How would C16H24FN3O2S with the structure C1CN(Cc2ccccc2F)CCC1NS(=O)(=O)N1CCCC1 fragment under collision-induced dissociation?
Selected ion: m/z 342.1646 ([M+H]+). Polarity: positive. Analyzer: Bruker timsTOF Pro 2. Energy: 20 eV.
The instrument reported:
BEGIN PEAKS
    271.092[999] (C12H16FN2O2S+)
    342.165[276] (C16H25FN3O2S+)
    273.089[59]
    109.045[50] (C7H6F+)
    72.081[27] (C4H10N+)
    207.129[24] (C12H16FN2+)
END PEAKS
